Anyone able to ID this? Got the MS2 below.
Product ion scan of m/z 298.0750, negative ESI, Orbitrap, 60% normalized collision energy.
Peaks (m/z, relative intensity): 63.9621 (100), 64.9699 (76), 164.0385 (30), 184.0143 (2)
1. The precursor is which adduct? [M-H]-
2. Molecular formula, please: C13H17NO5S
3. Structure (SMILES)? Cc1c(C(=O)O)cccc1S(=O)(=O)N1CCOC(C)C1
